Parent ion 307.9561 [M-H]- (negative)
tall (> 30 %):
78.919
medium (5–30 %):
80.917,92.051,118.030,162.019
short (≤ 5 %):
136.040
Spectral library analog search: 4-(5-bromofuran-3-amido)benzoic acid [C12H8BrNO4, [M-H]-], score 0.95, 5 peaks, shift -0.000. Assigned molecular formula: C12H8BrNO4. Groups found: carboxylic acid; amide; benzene ring; furan; aryl bromide. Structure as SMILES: O=C(O)c1ccc(NC(=O)c2ccc(Br)o2)cc1. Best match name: 4-(5-bromofuran-2-amido)benzoic acid. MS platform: Bruker timsTOF Pro 2. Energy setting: 40 eV. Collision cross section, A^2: 159.4.
